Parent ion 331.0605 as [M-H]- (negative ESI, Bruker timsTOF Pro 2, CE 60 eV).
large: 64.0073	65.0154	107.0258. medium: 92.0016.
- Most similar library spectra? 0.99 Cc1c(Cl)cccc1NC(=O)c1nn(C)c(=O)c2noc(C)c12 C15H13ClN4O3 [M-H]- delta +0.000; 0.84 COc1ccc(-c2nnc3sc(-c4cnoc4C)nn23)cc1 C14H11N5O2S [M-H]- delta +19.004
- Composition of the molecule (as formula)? C15H13ClN4O3
- What's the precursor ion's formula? C15H12ClN4O3-
- Identify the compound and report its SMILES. Cc1cc(Cl)ccc1NC(=O)c1nn(C)c(=O)c2noc(C)c12
